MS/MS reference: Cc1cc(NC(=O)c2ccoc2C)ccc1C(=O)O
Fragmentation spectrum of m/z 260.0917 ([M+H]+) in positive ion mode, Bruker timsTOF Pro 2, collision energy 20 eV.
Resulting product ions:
83.0490 12 C5H7O+
109.0285 100 C6H5O2+
134.0601 8 C8H8NO+
178.0498 8 C9H8NO3+
216.1023 19 C13H14NO2+
260.0920 79 C14H14NO4+
